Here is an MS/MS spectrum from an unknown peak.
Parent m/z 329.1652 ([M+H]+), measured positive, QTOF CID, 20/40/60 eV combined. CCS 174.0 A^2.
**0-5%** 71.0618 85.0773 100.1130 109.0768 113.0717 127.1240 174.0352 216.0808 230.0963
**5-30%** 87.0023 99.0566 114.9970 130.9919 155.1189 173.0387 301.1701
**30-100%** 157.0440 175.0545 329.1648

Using [M+H]+, the arithmetic 329.1652 - 1.0073 gives 328.1579 Da for M.
Note: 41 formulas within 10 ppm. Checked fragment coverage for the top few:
C14H24N4O3S +3.1 ppm, 87%
C13H26ClFN2O4 +4.3 ppm, 53%
C12H26FN2O5P +4.8 ppm, 74%
C9H22F2N8OS -8.0 ppm, 65%
C19H24N2OS -9.2 ppm, 63%
Scoring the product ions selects C14H24N4O3S (mass error +3.1 ppm, RDBE 5).
Proposed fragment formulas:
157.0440 C6H9N2OS+, loss of C8H16N2O2
155.1189 C8H15N2O+, loss of C6H10N2O2S
114.9970 C3H3N2OS+, loss of C11H22N2O2
99.0566 C4H7N2O+, loss of C10H18N2O2S
87.0023 C2H3N2S+, loss of C12H22N2O3
Substructures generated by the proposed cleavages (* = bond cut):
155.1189 *N1CCN(CC(C)C)C(=O)C1
99.0566 *N1CCN(*)C(=O)C1
Structure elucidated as CC(C)CN1CCN(S(=O)(=O)c2cn(C(C)C)cn2)CC1=O; its formula is C14H24N4O3S.
